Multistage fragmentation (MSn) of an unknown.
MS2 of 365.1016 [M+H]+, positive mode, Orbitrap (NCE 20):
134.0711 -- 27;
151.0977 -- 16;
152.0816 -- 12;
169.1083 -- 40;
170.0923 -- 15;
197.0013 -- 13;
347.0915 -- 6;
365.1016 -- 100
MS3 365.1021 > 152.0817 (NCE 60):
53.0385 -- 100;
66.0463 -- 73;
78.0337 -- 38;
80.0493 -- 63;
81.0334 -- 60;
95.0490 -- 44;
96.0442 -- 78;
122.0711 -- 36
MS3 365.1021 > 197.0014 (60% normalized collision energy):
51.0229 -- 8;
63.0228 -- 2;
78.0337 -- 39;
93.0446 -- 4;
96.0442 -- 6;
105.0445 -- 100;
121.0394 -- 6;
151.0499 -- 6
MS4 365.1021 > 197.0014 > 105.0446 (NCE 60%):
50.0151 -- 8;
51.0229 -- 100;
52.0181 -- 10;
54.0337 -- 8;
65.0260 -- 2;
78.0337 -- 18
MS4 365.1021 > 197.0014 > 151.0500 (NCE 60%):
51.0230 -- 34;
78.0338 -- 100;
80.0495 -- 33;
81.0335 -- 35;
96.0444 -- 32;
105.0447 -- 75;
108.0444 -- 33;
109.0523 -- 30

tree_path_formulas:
C14H17N6O4S+ -(C7H7N3O3S)-> C7H10N3O+
C14H17N6O4S+ -(C7H12N4O)-> C7H5N2O3S+ -(CO3S)-> C6H5N2+
{"formula": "C14H16N6O4S", "smiles": "O=c1[nH]c2ccc(S(=O)(=O)NCc3nc(C4CCCO4)n[nH]3)cc2[nH]1"}
